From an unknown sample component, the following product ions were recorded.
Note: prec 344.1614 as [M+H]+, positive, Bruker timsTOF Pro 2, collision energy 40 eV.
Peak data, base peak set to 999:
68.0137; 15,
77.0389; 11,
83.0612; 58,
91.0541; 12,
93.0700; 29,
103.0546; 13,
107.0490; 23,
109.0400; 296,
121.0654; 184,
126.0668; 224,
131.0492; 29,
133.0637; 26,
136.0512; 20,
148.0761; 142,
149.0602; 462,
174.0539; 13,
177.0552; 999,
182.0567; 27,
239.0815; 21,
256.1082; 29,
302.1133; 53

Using [M+H]+, the arithmetic 344.1614 - 1.0073 gives 343.1541 Da for M.
My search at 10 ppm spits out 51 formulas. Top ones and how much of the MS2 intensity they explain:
C11H21N9O2S +0.7 ppm, 98%
C18H21N3O4 +2.7 ppm, 100%
C13H22ClN7O2 +5.2 ppm, 100%
C12H22N7O3P +5.7 ppm, 100%
C11H18FN9O3 +7.2 ppm, 100%
Parsimony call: C18H21N3O4 (+2.7 ppm, RDBE 10) beats C13H22ClN7O2, which covers the fragments equally but needs more heteroatom kinds.
Given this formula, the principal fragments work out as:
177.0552 C10H9O3+, loss of C8H13N3O
149.0602 C9H9O2+, loss of C9H13N3O2
126.0668 C5H8N3O+, loss of C13H14O3
121.0654 C8H9O+, loss of C10H13N3O3
109.0400 C5H5N2O+, loss of C13H17NO3
Fragments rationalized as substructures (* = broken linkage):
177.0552 *C(C(=O)O)c1ccc2c(c1)CCO2
126.0668 *NC(=O)c1cnn(*)c1C
121.0654 *c1ccc2c(c1)CCO2
109.0400 *C(=O)c1cnn(*)c1C
Spectrum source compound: Cc1c(C(=O)NC(C(=O)O)c2ccc3c(c2)CCO3)cnn1C(C)C, C18H21N3O4.
